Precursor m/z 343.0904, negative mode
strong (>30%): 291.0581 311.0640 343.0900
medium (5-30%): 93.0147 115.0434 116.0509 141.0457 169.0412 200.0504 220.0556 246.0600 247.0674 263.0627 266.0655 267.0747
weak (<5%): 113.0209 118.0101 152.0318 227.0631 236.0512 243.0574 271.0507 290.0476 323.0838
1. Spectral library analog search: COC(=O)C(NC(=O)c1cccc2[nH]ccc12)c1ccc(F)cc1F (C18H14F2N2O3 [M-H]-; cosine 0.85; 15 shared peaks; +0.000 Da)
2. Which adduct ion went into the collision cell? [M-H]-
3. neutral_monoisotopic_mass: 344.0972
4. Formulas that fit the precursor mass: C18H14F2N2O3 (+1.2 ppm), C14H13FN8S (+2.6 ppm), C13H17FN4O4S (+6.5 ppm), C16H13F5N2O (+8.3 ppm), C10H15F3N4O6 (+9.6 ppm); 92 CHNOPSFCl formulas within 10 ppm
5. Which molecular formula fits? C18H14F2N2O3
6. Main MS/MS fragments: 311.0640 C17H9F2N2O2-; 267.0747 C16H9F2N2-; 141.0457 C9H5N2-
7. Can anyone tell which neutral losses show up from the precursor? CH4O (methanol) to 311.0640
8. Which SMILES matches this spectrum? c1(F)ccc(F)cc1C(NC(=O)c1cccc2[nH]ccc12)C(=O)OC
9. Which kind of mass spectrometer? Bruker timsTOF Pro 2
10. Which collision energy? 20/40/60 eV combined
11. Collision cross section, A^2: 181.5
